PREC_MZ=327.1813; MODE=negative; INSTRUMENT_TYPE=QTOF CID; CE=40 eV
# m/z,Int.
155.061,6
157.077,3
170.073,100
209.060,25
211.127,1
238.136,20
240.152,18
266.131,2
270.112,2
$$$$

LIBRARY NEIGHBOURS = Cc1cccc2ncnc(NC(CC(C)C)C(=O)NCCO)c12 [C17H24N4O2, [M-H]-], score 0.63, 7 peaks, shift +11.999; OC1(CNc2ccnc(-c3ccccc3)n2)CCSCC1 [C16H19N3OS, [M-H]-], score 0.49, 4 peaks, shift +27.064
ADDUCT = [M-H]-
NEUTRAL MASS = 328.1899
CANDIDATE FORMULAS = C18H24N4O2 (-4.1 ppm), C9H26FN8O2P (-4.5 ppm), C10H26ClFN8O (-5.0 ppm), C15H27F3O4 (+7.4 ppm); 30 CHNOPSFCl formulas within 10 ppm
FORMULA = C18H24N4O2
FRAGMENTS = 240.152 C15H18N3-; 238.136 C15H16N3-; 170.073 C10H8N3-
SMILES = N(CCO)C(=O)C(CC(C)C)Nc1ccnc(-c2ccccc2)n1
